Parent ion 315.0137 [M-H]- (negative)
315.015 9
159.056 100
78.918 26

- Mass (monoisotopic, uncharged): 316.0211
- MolecularFormula: C15H13BrN2O
- Main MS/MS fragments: 159.056 C9H7N2O-, 78.918 Br-
- Diagnostic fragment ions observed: 78.918 = bromide
- Propose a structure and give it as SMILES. CC1(c2ccc(Br)cc2)NC(=O)c2ccccc2N1
- Which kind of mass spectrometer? Orbitrap ID-X
- Energy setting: NCE 20/30/60 merged
